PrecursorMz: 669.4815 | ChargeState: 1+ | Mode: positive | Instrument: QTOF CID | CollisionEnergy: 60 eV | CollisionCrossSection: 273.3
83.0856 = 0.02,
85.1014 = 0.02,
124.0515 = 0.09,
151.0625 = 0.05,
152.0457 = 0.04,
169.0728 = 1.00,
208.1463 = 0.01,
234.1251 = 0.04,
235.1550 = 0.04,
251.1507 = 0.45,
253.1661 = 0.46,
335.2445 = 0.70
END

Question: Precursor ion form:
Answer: [2M+H]+
Question: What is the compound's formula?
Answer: C18H30N4O2
Question: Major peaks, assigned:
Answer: 335.2445 C18H31N4O2+; 253.1661 C12H21N4O2+; 251.1507 C12H19N4O2+; 235.1550 C12H19N4O+; 234.1251 C12H16N3O2+; 169.0728 C6H9N4O2+; 151.0625 C6H7N4O+; 124.0515 C5H6N3O+
Question: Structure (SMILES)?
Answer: CC(NC(=O)c1cnn(CC(=O)NC2CCCCC2)c1)C(C)(C)C
